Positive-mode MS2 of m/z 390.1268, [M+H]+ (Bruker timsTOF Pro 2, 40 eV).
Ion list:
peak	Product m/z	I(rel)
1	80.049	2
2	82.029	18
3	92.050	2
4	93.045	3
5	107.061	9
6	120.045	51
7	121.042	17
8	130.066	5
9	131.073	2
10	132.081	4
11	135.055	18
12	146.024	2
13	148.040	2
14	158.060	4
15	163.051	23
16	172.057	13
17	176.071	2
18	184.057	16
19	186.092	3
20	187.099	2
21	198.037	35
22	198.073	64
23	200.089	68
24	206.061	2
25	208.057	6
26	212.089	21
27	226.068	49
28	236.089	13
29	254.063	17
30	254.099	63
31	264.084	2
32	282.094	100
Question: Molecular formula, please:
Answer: C19H17F2N3O4
Question: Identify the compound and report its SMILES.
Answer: O=C(CCc1nc(-c2ccco2)no1)N1CCCc2cc(OC(F)F)ccc21
